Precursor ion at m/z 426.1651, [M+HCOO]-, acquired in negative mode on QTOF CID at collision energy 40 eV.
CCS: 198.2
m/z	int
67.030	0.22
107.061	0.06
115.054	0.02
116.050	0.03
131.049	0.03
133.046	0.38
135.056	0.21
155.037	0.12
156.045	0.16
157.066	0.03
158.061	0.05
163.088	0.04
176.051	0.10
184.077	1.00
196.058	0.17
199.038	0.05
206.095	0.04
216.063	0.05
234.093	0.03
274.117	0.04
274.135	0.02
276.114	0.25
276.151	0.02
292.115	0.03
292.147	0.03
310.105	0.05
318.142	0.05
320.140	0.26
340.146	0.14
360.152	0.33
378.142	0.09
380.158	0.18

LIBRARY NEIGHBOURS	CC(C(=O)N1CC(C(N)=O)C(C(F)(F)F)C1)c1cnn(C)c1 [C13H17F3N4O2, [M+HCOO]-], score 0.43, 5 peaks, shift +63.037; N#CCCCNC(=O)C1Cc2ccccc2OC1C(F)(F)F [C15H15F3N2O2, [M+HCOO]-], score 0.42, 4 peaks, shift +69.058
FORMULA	C19H22F3N3O2
GROUPS	amide, alcohol, benzene ring, imidazole, trifluoromethyl
SMILES	O=C(CCc1ccccc1C(F)(F)F)NC1CC(Cn2ccnc2)CC1O
